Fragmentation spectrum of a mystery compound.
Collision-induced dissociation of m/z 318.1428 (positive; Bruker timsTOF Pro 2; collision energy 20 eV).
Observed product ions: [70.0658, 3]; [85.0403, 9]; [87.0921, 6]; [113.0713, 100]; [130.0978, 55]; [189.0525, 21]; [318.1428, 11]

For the [M+H]+ case the neutral comes to 318.1428 - 1.0073 = 317.1355 Da.
Of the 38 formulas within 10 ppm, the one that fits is C14H18F3N3O2 (+1.3 ppm, RDBE 6).
How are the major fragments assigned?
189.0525 C9H8F3O+, loss of C5H11N3O
130.0978 C5H12N3O+, loss of C9H7F3O
113.0713 C5H9N2O+, loss of C9H10F3NO
87.0921 C4H11N2+, loss of C10H8F3NO2
85.0403 C3H5N2O+, loss of C11H14F3NO
Substructures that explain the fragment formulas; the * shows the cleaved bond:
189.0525 *C(C)c1cccc(OC(F)(F)F)c1
130.0978 *NC(=O)N1CCC(N)C1
113.0713 *C(=O)N1CCC(N)C1
87.0921 *N1CCC(N)C1
Structure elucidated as CC(NC(=O)N1CCC(N)C1)c1cccc(OC(F)(F)F)c1; its formula is C14H18F3N3O2.
